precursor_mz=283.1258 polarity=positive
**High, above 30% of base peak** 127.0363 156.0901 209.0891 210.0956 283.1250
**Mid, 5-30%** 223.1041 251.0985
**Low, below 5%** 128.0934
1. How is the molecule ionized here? [M+H-CH3OH]+
2. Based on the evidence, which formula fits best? C15H20F2N2O3
3. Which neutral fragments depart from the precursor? CH4O (methanol) to 251.0985
4. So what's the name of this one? 1-{4-[(2,6-difluorophenyl)methyl]piperazin-1-yl}-2,2-dimethoxyethan-1-one
5. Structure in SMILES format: COC(OC)C(=O)N1CCN(Cc2c(F)cccc2F)CC1
6. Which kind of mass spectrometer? Bruker timsTOF Pro 2
7. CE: 20 eV
8. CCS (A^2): 159.9
